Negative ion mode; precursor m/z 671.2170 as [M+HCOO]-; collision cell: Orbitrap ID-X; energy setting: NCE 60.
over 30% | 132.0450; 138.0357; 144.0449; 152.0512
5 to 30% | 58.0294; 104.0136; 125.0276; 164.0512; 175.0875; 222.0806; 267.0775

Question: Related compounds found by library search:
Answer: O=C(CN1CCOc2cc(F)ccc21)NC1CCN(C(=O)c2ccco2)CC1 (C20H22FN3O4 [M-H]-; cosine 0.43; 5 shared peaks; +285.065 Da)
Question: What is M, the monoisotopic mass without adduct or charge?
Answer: 626.2188
Question: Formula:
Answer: C31H32F2N4O8
Question: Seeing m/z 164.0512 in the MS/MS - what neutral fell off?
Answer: C23H26FN3O9
Question: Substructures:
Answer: carboxylic acid; amide; alcohol; aniline nitrogen; carbamate; benzene ring; pyridine
Question: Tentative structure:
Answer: C(C)(=O)NCC1CN(c2ccc(OCC3(O)CCN(c4cc5c(cc4F)c(=O)c(C(=O)O)cn5C4CC4)CC3)c(F)c2)C(=O)O1
